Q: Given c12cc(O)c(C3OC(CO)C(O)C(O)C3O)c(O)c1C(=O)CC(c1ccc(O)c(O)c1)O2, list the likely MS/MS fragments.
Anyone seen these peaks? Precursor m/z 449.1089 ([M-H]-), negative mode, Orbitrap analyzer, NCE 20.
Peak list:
329.0646: 1.000
359.0748: 0.133
193.0136: 0.078
449.1073: 0.054
223.0242: 0.024
